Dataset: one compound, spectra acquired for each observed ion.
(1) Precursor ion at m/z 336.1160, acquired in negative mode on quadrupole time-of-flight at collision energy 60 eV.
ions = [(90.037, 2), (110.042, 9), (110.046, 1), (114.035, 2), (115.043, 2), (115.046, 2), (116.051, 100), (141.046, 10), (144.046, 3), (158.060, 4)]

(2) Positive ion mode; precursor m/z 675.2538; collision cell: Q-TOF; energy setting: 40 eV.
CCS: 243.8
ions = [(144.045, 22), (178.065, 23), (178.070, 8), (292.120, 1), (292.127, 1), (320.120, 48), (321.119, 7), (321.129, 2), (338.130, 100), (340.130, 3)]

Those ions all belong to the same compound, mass 337.1233 from 336.1160 as [M-H]-, 337.1233 from 675.2538 as [2M+H]+.
1. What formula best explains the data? C19H16FN3O2
2. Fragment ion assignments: from the [M-H]- precursor, 158.060 C10H8NO-, 141.046 C9H5N2-, 110.042 C6H5FN-
3. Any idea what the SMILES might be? N#CCc1cccc(C(=O)NC2CCN(c3ccccc3F)C2=O)c1
4. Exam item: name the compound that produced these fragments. 3-(cyanomethyl)-N-[1-(2-fluorophenyl)-2-oxopyrrolidin-3-yl]benzamide
